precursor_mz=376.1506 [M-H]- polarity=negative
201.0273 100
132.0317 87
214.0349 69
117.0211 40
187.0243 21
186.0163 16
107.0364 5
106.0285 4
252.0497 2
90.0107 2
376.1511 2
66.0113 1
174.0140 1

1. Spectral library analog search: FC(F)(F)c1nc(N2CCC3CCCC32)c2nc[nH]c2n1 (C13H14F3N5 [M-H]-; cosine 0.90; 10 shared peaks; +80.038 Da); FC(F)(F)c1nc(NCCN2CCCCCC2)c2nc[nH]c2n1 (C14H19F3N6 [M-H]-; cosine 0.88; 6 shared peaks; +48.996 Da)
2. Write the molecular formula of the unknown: C17H18F3N7
3. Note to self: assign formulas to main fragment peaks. 214.0349 C7H3F3N5-; 132.0317 C5H2N5-; 117.0211 C5HN4-
4. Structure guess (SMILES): FC(F)(F)c1nc(NCC2CCN(c3ccncc3)CC2)c2nc[nH]c2n1
5. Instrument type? Bruker timsTOF Pro 2
6. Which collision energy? 60 eV
7. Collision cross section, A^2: 190.5
